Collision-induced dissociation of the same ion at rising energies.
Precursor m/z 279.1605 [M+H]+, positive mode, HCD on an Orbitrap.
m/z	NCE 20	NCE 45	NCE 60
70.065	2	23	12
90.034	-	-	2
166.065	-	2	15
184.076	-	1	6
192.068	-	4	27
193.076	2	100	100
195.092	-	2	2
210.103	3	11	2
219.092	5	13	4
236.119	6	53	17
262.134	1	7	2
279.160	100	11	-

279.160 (C17H19N4+) dominates at low energy and 193.076 (C13H9N2+) at high energy.
1. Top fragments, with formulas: 236.119 C15H14N3+, 219.092 C15H11N2+, 210.103 C13H12N3+, 193.076 C13H9N2+, 192.068 C13H8N2+, 166.065 C12H8N+, 70.065 C4H8N+
2. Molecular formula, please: C17H18N4
3. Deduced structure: N1CCN(C2=Nc3ccccc3Nc3ccccc32)CC1
4. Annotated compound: DREADD agonist 21
